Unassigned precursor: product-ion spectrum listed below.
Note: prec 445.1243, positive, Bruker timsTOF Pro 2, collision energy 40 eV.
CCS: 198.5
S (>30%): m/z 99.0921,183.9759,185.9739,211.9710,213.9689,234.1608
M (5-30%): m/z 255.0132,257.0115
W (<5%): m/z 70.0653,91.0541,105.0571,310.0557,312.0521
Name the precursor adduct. [M+H]+
What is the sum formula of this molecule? C21H25BrN4O2
Structure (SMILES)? Cc1ccc(Br)c(CC(=O)N2CCN(CC(=O)NCc3ccccc3)CC2)n1
